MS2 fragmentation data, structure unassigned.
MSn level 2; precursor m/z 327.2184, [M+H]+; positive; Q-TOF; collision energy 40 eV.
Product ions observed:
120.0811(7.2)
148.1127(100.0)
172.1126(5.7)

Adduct [M+H]+ -> M = 327.2184 - 1.0073 = 326.2111 Da
21 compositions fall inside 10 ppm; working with C19H26N4O (+1.4 ppm; RDBE 9).
The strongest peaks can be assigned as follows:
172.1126 C12H14N+, loss of C7H13N3O
148.1127 C10H14N+, loss of C9H13N3O
120.0811 C8H10N+, loss of C11H17N3O
On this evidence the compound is 2-[ethyl(methyl)amino]-2-phenyl-1-{2-[(1H-pyrazol-1-yl)methyl]pyrrolidin-1-yl}ethan-1-one (C19H26N4O), SMILES CCN(C)C(C(=O)N1CCCC1Cn1cccn1)c1ccccc1.
Stereochemistry: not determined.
